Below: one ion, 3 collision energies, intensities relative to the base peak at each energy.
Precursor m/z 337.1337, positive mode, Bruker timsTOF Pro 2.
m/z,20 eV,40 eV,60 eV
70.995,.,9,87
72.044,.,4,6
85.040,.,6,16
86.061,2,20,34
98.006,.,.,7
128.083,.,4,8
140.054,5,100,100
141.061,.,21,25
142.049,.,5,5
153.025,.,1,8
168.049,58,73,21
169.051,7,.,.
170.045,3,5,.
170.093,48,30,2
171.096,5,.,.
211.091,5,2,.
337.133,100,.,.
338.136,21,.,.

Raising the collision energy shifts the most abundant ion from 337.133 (C15H21N4O3S+) to 140.054 (C7H10NS+).
adduct: [M+H]+
fragments: 170.093 C7H12N3O2+, 168.049 C8H10NOS+, 141.061 C7H11NS+, 140.054 C7H10NS+, 86.061 C4H8NO+, 85.040 C3H5N2O+
formula: C15H20N4O3S
smiles: Cc1nnc(C2CN(C(=O)Cc3csc(C(C)C)n3)CCO2)o1
